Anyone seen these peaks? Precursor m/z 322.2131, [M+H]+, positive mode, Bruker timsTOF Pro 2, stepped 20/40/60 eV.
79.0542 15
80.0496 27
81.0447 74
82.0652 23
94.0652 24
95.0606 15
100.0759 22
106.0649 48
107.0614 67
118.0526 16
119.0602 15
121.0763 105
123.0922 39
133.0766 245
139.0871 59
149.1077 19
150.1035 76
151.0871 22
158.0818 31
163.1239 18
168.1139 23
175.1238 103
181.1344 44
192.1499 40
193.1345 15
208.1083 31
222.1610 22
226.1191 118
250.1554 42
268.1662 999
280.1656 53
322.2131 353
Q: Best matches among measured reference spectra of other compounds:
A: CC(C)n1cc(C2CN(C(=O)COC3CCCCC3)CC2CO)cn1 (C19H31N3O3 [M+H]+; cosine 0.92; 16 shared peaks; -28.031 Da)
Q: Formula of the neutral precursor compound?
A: C17H27N3O3
Q: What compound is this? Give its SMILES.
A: CC(C)n1cc(C2CN(C(=O)COCC3CC3)CC2CO)cn1
